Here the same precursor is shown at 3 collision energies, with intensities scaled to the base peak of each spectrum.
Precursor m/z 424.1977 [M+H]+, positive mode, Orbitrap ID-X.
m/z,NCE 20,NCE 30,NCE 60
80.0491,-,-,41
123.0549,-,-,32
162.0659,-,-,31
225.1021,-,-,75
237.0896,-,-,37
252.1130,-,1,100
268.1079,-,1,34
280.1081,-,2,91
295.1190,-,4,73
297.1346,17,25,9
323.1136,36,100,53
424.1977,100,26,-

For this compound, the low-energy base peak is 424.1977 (C22H26N5O4+) and the high-energy base peak is 252.1130 (C15H14N3O+).
Formula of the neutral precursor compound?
C22H25N5O4
2D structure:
c1cc(-c2cc3nc4c(c(=O)n3[nH]2)CCN(C(=O)NCC2CCCO2)C4)ccc1OC
